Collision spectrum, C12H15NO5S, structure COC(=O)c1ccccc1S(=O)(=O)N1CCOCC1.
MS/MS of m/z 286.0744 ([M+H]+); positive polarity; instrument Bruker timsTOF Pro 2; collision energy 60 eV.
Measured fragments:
Low abundance (up to 5%): m/z 79.053 [C6H7+],91.054 [C7H7+],104.025 [C7H4O+],120.045,121.029 [C7H5O2+],135.045 [C8H7O2+]
Less abundant (5 to 30%): m/z 102.034,105.033 [C7H5O+],120.021 [C7H4O2+]
Abundant (over 30%): m/z 77.038 [C6H5+],92.026 [C6H4O+]
CCS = 153.3
